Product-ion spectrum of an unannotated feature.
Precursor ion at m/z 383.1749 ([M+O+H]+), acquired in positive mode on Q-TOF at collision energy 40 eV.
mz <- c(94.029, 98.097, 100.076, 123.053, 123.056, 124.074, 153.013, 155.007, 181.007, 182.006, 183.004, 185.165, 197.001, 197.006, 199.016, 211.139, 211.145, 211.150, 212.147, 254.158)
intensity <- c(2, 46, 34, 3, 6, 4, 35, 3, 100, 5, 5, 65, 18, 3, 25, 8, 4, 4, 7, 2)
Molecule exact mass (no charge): 366.1726
What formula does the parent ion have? C17H27N4O4S+
Which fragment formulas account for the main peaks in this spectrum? 185.165 C10H21N2O+; 181.007 C7H5N2O2S+; 153.013 C6H5N2OS+; 100.076 C5H10NO+; 98.097 C6H12N+
Fragment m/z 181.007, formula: C7H5N2O2S+
Mass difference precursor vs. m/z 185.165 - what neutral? C7H6N2O3S
Which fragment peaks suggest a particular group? 100.076 = methylene-morpholinium
Anyone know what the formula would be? C17H26N4O3S
Calculate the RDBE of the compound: 7
Substructures: tertiary amine; urea; piperidine; morpholine; thiazole
Connectivity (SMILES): O=C(Nc1nc2c(s1)COCC2)N1CCCC(CN2CCOCC2)C1
